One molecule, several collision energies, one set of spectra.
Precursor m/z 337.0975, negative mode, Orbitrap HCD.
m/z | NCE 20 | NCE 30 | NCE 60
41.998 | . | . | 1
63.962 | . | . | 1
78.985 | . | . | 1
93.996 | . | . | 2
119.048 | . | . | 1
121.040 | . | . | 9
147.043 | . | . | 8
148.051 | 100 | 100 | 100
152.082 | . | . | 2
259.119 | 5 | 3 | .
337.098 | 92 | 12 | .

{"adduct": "[M-H]-", "formula": "C14H18N4O4S", "smiles": "Cc1ccc(-c2noc(C3CCN(S(C)(=O)=O)CC3)n2)c(=O)[nH]1"}
